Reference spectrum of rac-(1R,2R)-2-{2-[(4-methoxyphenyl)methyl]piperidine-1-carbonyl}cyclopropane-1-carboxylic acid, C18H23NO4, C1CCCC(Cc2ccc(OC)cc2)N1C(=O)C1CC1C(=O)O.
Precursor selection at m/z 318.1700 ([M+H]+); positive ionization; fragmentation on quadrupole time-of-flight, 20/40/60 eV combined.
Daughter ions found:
over 30%: 121.065. 5 to 30%: 318.170 / 206.155 / 300.160 / 113.024 / 210.113 / 91.054 / 272.165 / 147.081 / 77.039 / 81.070 / 189.128 / 142.050. up to 5%: 78.047 / 187.112 / 161.096 / 84.081 / 98.097 / 79.054 / 112.040.
